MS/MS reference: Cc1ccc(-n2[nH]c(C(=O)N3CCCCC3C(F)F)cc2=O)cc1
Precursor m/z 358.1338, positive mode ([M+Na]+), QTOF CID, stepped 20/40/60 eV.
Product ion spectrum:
DOMINANT [>30%]:
316.1456 [C17H19FN3O2+]; 338.1300 [C17H18FN3NaO2+]; 358.1350 [C17H19F2N3NaO2+]
INTERMEDIATE [5-30%]:
201.0665 [C11H9N2O2+]
MINOR [<5%]:
106.0660; 146.0614; 153.0663
Ion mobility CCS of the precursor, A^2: 190.5
